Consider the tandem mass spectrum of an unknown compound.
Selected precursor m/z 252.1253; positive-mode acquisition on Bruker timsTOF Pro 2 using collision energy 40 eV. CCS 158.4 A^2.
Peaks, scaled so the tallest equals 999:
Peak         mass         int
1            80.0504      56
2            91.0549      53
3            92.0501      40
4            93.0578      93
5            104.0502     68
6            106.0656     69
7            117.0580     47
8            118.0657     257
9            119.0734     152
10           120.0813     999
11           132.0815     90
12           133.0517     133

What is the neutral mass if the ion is [M+H]+? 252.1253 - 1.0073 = 251.1180 Da.
The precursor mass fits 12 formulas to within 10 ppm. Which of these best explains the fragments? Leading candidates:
C11H14FN5O -0.9 ppm, 97%
C13H18ClN3 -3.6 ppm, 91%
C14H13N5 +3.7 ppm, 97%
C11H17N5S -9.7 ppm, 97%
Coverage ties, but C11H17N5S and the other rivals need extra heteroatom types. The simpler C14H13N5 is right (+3.7 ppm; RDBE 11).
Explained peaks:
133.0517 C6H5N4+, loss of C8H9N
132.0815 C9H10N+, loss of C5H4N4
120.0813 C8H10N+, loss of C6H4N4
119.0734 C8H9N+, loss of C6H5N4
118.0657 C8H8N+, loss of C6H6N4
106.0656 C7H8N+, loss of C7H6N4
104.0502 C7H6N+, loss of C7H8N4
93.0578 C6H7N+, loss of C8H7N4
80.0504 C5H6N+, loss of C9H8N4
Substructure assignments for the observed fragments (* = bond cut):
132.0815 *CCC(C*)c1ccncc1
93.0578 *C(*)c1ccncc1
80.0504 *c1ccncc1
The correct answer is 3-[3-(pyridin-4-yl)pyrrolidin-1-yl]pyrazine-2-carbonitrile, C14H13N5, SMILES C1CN(c2nccnc2C#N)CC1c1ccncc1.
